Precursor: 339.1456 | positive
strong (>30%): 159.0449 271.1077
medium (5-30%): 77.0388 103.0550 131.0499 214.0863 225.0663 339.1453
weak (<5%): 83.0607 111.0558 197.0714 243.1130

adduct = [M+H]+
formula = C18H18N4O3
rdbe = 12
groups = amide; lactam; benzene ring; piperazine; furan; pyrazole
smiles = c1(C(=O)N2CC(=O)NC(C)C2)oc2ccccc2c1Cn1cccn1
instrument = Bruker timsTOF Pro 2
collision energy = stepped 20/40/60 eV
ccs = 181.4
